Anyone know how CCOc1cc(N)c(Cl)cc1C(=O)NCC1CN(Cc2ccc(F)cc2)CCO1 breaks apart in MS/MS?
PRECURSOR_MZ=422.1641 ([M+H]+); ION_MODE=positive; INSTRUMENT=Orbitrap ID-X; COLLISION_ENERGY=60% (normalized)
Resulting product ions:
# MZ, Rel. Int., ion
170.0005, 100, C7H5ClNO2+
170.0367, 45, C8H9ClNO+
198.0319, 34, C9H9ClNO2+
135.0678, 20, 
109.0446, 19, C7H6F+
180.0213, 7, C9H7ClNO+
142.0054, 5, C6H5ClNO+
114.0104, 5, C5H5ClN+
162.0550, 4, C9H8NO2+
